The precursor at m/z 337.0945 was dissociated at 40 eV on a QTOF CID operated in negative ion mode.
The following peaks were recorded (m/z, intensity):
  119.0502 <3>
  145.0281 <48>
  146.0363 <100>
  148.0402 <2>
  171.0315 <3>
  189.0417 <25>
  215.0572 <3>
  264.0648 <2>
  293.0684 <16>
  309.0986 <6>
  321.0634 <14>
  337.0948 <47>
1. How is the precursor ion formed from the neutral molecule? [M-H]-
2. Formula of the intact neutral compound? C17H14N4O4
3. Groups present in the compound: amide; benzene ring; pyridine; pyrimidine
4. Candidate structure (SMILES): CC(NC(=O)c1cc2c(=O)[nH]cnc2cn1)c1ccc2c(c1)OCO2
5. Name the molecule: N-[1-(1,3-dioxaindan-5-yl)ethyl]-4-oxo-3H,4H-pyrido[3,4-d]pyrimidine-6-carboxamide
